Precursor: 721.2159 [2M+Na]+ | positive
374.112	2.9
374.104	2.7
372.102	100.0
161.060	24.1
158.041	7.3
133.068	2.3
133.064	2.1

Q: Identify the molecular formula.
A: C18H17F2NO4
Q: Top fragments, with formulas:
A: 161.060 C10H9O2+, 158.041 C7H6F2NO+
Q: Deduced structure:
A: COC(=O)C(CNC(=O)c1c(F)cccc1F)Cc1ccc(O)cc1
Q: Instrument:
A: Bruker timsTOF Pro 2
Q: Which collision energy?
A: 60 eV
Q: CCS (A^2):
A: 257.6
